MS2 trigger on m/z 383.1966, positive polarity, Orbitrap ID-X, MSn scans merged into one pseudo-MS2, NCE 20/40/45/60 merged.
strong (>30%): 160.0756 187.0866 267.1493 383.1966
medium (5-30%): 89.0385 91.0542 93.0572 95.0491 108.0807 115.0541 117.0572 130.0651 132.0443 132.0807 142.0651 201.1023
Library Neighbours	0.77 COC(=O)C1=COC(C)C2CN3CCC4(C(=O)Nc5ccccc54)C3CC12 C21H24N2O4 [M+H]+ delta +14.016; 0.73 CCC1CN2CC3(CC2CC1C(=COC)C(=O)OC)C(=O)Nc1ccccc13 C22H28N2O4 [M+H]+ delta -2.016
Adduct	[M+H]+
Formula	C22H26N2O4
Fragments	267.1493 C17H19N2O+, 187.0866 C11H11N2O+, 160.0756 C10H10NO+
Np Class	Alkaloids; Tryptophan alkaloids; Simple oxindole alkaloids
Smiles	C=CC1CN2CCC3(C(=O)Nc4ccccc43)C2CC1C(=COC)C(=O)OC
Main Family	Rubiaceae
